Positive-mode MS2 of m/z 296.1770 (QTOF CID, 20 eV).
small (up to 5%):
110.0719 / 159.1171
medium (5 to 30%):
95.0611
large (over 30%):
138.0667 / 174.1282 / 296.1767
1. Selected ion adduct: [M+H]+
2. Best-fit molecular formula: C18H21N3O
3. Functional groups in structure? amide, benzene ring, pyrimidine
4. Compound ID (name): 2-methyl-N-[6-(propan-2-yl)-2,3-dihydro-1H-inden-1-yl]pyrimidine-4-carboxamide
5. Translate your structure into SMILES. CC(C)c1ccc2c(c1)C(NC(=O)c1ccnc(C)n1)CC2
